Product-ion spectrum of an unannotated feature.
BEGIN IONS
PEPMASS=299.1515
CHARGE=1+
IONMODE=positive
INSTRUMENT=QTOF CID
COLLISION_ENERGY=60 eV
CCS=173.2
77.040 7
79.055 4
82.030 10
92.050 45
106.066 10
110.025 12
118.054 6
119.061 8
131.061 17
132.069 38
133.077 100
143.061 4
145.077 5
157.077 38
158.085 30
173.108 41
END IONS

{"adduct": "[M+H]+", "formula": "C16H18N4O2", "smiles": "Cc1cc(C(=O)NC(C)(C)c2nc3ccccc3n2C)on1"}
